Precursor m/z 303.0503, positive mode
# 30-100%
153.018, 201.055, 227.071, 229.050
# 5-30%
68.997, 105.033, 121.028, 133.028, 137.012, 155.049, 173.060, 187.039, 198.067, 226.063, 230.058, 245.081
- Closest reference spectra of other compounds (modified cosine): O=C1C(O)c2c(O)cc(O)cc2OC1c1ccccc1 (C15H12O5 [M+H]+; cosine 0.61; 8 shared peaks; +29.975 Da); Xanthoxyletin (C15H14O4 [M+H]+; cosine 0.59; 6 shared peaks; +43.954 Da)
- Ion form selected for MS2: [M+H]+
- Formula: C15H10O7
- Looking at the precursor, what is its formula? C15H11O7+
- Diagnostic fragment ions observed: 105.033 = benzoyl
- Which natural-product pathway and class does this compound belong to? Shikimates and Phenylpropanoids; Flavonoids
- Which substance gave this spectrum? Bracteatin
- Enter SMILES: O=C1C(=Cc2cc(O)c(O)c(O)c2)Oc2cc(O)cc(O)c21
- Source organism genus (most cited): Ophiorrhiza
- Instrument: Orbitrap ID-X
- Energy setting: NCE 60%
